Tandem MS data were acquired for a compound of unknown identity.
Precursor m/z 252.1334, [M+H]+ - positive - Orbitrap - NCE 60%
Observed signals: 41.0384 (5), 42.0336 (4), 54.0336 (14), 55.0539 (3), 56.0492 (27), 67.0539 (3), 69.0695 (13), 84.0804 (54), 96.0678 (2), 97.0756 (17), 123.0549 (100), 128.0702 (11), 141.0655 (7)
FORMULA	C12H17N3O3
SMILES	Cc1cc(C(=O)N2CCCCC2C(=O)O)n(C)n1
